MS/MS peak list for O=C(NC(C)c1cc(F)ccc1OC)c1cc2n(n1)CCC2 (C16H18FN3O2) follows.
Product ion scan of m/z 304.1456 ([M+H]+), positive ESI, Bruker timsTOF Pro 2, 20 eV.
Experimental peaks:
strong (over 30%): 135.056 [C7H7N2O+] / 152.082 [C7H10N3O+] / 153.072 [C9H10FO+]. weak (up to 5%): 138.048.
